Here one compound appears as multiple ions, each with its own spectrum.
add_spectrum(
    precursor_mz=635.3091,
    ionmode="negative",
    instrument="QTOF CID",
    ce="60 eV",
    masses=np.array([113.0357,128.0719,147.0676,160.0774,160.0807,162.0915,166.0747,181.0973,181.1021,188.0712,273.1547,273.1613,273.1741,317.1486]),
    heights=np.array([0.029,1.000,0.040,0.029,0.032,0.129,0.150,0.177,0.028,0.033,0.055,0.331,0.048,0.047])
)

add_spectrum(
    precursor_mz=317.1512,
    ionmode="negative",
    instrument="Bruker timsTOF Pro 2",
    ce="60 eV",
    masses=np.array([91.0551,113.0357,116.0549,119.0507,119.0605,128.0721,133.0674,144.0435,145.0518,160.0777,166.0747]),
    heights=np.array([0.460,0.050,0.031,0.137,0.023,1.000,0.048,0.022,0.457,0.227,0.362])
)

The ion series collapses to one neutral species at 318.1582 from 635.3091 as [2M-H]-, 318.1585 from 317.1512 as [M-H]-.
FORMULA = C17H22N2O4
FRAGMENTS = from the [2M-H]- precursor, 273.1613 C16H21N2O2-, 181.0973 C9H13N2O2-, 166.0747 C8H10N2O2-, 162.0915 C10H12NO-, 128.0719 C6H10NO2-
SMILES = Cc1ccc(C(=O)N(C)CC(=O)N2CCCC(C(=O)O)C2)cc1
NAME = 1-{2-[N-methyl-1-(4-methylphenyl)formamido]acetyl}piperidine-3-carboxylic acid
